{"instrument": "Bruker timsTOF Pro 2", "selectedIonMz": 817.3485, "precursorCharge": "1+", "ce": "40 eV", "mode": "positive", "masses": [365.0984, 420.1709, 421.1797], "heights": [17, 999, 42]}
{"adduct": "[2M+Na]+", "formula": "C22H24FN3O3"}
